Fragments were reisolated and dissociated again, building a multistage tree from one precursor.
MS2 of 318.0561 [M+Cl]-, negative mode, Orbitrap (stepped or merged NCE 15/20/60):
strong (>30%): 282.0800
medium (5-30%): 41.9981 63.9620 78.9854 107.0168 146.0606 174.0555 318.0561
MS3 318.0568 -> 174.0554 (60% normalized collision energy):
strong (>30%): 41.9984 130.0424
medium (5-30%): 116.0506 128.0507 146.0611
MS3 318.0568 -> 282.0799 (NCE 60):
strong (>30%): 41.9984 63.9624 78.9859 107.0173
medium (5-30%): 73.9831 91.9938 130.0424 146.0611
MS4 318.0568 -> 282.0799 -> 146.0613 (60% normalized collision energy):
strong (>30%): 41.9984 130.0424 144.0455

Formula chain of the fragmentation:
C13H17ClNO4S- -(C3H9ClO2S)-> C10H8NO2-
C13H17ClNO4S- -(ClH)-> C13H16NO4S- -(C4H8O3S)-> C9H8NO-
Based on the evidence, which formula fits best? C13H17NO4S. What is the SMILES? CC(C(=O)NC1c2ccccc2CC1O)S(C)(=O)=O. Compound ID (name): N-[(1S,2R)-2-hydroxy-2,3-dihydro-1H-inden-1-yl]-2-methanesulfonylpropanamide.
